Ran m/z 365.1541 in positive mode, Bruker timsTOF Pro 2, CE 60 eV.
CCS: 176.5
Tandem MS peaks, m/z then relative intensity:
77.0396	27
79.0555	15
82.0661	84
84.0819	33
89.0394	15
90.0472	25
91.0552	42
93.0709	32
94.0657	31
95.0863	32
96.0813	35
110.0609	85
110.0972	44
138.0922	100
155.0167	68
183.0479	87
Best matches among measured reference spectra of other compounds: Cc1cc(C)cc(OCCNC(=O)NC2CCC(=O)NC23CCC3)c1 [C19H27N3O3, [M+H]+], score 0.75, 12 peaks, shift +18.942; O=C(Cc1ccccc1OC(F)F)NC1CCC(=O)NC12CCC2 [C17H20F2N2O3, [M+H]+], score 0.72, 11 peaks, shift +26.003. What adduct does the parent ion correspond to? [M+H]+. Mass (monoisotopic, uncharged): 364.1457. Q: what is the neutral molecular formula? C18H24N2O4S. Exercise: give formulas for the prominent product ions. 183.0479 C9H11O2S+, 138.0922 C8H12NO+, 110.0609 C6H8NO+. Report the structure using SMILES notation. CCS(=O)(=O)c1cccc(CC(=O)NC2CCC(=O)NC23CCC3)c1.
